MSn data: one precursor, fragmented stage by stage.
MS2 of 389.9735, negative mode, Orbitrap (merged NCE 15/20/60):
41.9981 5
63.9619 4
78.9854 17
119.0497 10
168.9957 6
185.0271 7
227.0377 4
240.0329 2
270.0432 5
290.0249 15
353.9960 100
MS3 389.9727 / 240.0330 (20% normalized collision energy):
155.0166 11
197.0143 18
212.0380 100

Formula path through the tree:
C12H15Cl3NO5S-, minus C2H5Cl3O gives C10H10NO4S-
{"adduct": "[M+Cl]-", "formula": "C12H15Cl2NO5S", "smiles": "CS(=O)(=O)c1ccc(C(O)C(CO)NC(=O)C(Cl)Cl)cc1", "name": "thiamphenicol"}
